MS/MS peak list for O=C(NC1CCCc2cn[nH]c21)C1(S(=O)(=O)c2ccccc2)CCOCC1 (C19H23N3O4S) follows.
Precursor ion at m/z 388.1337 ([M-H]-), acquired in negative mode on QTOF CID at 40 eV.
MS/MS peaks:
225.059 177
204.103 396
149.028 150
141.001 999
119.061 58
92.051 64
77.039 21
